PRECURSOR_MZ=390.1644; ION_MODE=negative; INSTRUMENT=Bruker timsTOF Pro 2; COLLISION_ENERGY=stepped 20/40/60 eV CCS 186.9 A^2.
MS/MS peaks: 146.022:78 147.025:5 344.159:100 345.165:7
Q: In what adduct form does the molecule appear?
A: [M+HCOO]-
Q: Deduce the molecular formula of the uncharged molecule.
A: C16H22F3N3O2
Q: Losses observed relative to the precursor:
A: CH2O2 (formic acid from the adduct) to 344.159
Q: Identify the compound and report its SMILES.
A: N1(CC(C)C)CCOC(CNC(=O)c2cccnc2C(F)(F)F)C1
